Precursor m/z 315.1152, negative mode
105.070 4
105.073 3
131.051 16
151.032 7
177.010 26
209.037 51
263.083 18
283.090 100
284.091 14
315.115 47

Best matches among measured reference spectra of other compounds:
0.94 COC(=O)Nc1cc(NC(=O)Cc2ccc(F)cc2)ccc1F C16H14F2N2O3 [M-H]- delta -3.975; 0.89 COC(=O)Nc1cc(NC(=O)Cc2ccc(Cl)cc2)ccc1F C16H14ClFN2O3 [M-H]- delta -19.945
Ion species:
[M-H]-
Monoisotopic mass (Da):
316.1223
Formula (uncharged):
C17H17FN2O3
Top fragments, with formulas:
283.090 C16H12FN2O2-; 209.037 C9H6FN2O3-; 177.010 C8H2FN2O2-
Structure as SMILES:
COC(=O)Nc1cc(NC(=O)Cc2ccc(C)cc2)ccc1F
Which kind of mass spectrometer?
Bruker timsTOF Pro 2
Which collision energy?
20 eV
CCS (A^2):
182.1
